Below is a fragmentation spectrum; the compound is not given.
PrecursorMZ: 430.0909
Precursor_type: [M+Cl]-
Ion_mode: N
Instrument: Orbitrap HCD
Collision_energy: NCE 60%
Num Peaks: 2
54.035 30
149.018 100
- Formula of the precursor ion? C20H18ClFN5OS-
- Neutral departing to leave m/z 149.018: C13H13ClFN3O
- Which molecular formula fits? C20H18FN5OS
- Functional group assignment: amide, benzene ring, thiophene, pyrazole, aryl fluoride
- SMILES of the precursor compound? Cn1nc(-c2ccc(F)cc2)cc1C(=O)NCCn1ccc(-c2ccsc2)n1
